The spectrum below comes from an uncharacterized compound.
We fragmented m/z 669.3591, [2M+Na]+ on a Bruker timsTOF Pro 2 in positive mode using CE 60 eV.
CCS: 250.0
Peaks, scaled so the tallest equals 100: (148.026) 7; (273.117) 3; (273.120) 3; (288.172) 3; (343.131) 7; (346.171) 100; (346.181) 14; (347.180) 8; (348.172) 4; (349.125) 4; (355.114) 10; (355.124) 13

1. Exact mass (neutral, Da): 323.1845
2. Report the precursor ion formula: C32H50N6NaO8+
3. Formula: C16H25N3O4
4. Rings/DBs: 6
5. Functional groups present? amide, alcohol, piperidine
6. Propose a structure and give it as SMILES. CNC(=O)CC1(O)CCCN(C(=O)c2c(C)noc2C(C)C)C1
7. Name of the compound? 2-{3-hydroxy-1-[3-methyl-5-(propan-2-yl)-1,2-oxazole-4-carbonyl]piperidin-3-yl}-N-methylacetamide
